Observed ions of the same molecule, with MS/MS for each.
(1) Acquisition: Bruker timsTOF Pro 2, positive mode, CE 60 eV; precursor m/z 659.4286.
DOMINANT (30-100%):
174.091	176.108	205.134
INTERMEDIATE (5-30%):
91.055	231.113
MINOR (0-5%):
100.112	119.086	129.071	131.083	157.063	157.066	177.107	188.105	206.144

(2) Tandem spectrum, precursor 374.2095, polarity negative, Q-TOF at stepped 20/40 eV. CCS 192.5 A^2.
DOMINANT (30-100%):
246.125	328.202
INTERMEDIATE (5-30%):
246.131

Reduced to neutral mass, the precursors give 329.2107 from 659.4286 as [2M+H]+, 329.2113 from 374.2095 as [M+HCOO]-.
Question: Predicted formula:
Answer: C19H27N3O2
Question: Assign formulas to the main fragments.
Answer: from the [M+HCOO]- precursor, 328.202 C19H26N3O2-; 246.125 C13H16N3O2-
Question: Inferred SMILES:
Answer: C=CCC(CC)NC(=O)NCC1CC(=O)N(C)C1c1ccccc1
Question: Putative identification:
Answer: 3-(hex-5-en-3-yl)-1-{[(2R,3S)-1-methyl-5-oxo-2-phenylpyrrolidin-3-yl]methyl}urea
